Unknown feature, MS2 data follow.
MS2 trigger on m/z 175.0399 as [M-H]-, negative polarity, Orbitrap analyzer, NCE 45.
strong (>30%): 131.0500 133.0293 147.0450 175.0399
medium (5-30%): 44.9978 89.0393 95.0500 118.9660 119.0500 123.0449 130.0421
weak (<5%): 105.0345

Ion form [M-H]-; neutral M computed as 175.0399 + 1.0073 = 176.0472.
Within 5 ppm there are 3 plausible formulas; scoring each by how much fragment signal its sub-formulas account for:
C8H10F2S +0.3 ppm, 5%
C10H8O3 -1.0 ppm, 93%
C5H9ClN4O +3.9 ppm, 0%
m/z 133.0293 -> C8H5O2- (from C10H8O3); no match within C8H10F2S.
C10H8O3 was retained as the molecular formula: -1.0 ppm, RDBE 7, best fragment agreement.
Interpreting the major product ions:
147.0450 C9H7O2-, loss of carbon monoxide (CO)
133.0293 C8H5O2-, loss of C2H2O
131.0500 C9H7O-, loss of CO2
130.0421 C9H6O-, loss of CHO2
119.0500 C8H7O-, loss of C2O2
NP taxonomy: Shikimates and Phenylpropanoids > Coumarins > Simple coumarins
Everything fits 4-methylumbelliferone, C10H8O3, SMILES O=c1cc(C)c2ccc(O)cc2o1.
